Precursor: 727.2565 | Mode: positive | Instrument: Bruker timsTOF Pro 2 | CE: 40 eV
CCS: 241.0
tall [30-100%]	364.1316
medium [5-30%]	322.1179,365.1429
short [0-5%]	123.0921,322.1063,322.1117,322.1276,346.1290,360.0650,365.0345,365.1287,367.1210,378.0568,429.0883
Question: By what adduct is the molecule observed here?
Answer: [2M+H]+
Question: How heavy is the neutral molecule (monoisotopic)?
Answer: 363.1253
Question: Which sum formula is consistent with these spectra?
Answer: C17H21N3O4S
Question: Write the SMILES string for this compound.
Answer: O=C1CC2CCC(CN1)N2C(=O)c1cccc(N2CCCS2(=O)=O)c1
Question: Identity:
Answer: 2-(3-{4-oxo-3,9-diazabicyclo[4.2.1]nonane-9-carbonyl}phenyl)-1lambda6,2-thiazolidine-1,1-dione
